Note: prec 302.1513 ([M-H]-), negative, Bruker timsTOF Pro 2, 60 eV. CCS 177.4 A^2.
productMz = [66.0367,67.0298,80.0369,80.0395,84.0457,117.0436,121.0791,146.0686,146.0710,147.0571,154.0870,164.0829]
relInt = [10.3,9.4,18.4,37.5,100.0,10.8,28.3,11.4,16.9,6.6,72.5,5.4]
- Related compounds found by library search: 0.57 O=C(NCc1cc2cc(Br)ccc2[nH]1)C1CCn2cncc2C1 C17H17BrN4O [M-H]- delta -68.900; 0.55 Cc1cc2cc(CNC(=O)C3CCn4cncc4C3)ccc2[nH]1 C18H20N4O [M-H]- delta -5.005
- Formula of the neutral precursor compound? C16H21N3O3
- Parent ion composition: C16H20N3O3-
- Resolved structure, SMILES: O=C(NC1C2CCC(C2)C1C(=O)O)C1CCn2cncc2C1
- Identity: rac-(1R,2S,3R,4S)-3-{5H,6H,7H,8H-imidazo[1,5-a]pyridine-7-amido}bicyclo[2.2.1]heptane-2-carboxylic acid
